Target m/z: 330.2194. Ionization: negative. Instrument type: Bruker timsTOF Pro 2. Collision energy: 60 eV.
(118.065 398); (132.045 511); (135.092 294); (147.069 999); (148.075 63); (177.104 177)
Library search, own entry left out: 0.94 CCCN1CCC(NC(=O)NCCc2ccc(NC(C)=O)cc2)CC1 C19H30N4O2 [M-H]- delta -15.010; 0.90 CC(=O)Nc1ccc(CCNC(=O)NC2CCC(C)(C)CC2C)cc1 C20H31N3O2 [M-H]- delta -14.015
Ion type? [M-H]-
How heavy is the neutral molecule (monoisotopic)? 331.2260
Identify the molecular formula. C19H29N3O2
Can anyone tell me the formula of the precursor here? C19H28N3O2-
Annotated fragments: 177.104 C10H13N2O-, 147.069 C9H9NO-, 135.092 C8H11N2-, 132.045 C8H6NO-, 118.065 C8H8N-
Name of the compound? N-[4-(2-{[(3,5-dimethylcyclohexyl)carbamoyl]amino}ethyl)phenyl]acetamide
Q: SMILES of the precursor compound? CC(=O)Nc1ccc(CCNC(=O)NC2CC(C)CC(C)C2)cc1
